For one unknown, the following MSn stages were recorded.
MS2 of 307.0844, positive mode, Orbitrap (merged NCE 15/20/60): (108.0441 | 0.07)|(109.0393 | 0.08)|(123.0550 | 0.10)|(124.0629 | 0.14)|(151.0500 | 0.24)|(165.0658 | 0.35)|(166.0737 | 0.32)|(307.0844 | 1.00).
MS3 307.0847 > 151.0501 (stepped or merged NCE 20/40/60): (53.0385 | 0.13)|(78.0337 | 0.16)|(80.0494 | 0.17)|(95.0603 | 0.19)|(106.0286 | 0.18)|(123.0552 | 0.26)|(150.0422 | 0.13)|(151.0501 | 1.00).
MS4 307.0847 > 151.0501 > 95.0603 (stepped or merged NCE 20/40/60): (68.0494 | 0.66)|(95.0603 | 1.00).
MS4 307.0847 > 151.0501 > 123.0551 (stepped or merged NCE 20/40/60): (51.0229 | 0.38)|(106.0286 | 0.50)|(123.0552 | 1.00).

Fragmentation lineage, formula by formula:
C15H16ClN2O3+ -(C8H9ClO)-> C7H7N2O2+ -(C2O2)-> C5H7N2+
C15H16ClN2O3+ -(C8H9ClO)-> C7H7N2O2+ -(CO)-> C6H7N2O+
Question: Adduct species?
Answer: [M+H]+
Question: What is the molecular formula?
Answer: C15H15ClN2O3
Question: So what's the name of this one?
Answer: 2-(4-chloro-2-methylphenoxy)-N-(6-methoxy-3-pyridinyl)acetamide
Question: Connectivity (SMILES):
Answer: COc1ccc(NC(=O)COc2ccc(Cl)cc2C)cn1
